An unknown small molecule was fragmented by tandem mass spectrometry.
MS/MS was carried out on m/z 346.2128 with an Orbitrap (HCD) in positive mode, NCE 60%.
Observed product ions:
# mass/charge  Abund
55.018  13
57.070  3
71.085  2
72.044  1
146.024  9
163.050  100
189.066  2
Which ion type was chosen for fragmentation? [M+H]+
Give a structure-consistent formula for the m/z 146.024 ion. C8H4NO2+
Neutral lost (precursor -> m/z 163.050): C11H21NO
Which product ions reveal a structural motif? 57.070 = butyl cation
What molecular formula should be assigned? C19H27N3O3
Proposed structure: CCCCC(CC)CNC(=O)CCn1c(=O)[nH]c2ccccc2c1=O
